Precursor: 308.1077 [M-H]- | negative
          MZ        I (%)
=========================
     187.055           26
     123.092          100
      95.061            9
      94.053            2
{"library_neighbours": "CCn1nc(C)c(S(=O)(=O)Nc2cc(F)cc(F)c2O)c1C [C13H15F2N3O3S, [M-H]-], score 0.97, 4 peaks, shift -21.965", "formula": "C14H19N3O3S", "precursor_ion": "C14H18N3O3S-", "groups": "phenol; aniline nitrogen; sulfonamide; benzene ring; pyrazole", "smiles": "CCn1nc(C)c(S(=O)(=O)Nc2c(C)cccc2O)c1C", "name": "1-ethyl-N-(2-hydroxy-6-methylphenyl)-3,5-dimethyl-1H-pyrazole-4-sulfonamide", "instrument": "Bruker timsTOF Pro 2", "collision_energy": "40 eV", "ccs": "165.3"}
